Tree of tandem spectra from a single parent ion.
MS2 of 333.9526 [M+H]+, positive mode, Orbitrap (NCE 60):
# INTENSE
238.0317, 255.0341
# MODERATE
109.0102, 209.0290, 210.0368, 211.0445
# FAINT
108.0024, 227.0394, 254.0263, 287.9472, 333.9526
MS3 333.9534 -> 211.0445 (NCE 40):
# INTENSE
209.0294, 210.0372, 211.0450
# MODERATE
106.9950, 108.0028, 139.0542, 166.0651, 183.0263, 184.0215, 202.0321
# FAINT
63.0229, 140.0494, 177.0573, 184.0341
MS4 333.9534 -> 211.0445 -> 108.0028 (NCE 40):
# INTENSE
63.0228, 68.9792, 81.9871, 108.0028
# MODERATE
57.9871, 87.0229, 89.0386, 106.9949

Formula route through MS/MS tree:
C14H9BrNO2S+ -(CBrO2)-> C13H9NS+
Question: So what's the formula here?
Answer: C14H8BrNO2S
Question: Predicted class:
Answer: Organoheterocyclic compounds > Benzothiazoles
Question: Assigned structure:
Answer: O=C(O)c1ccc2nc(-c3ccccc3Br)sc2c1
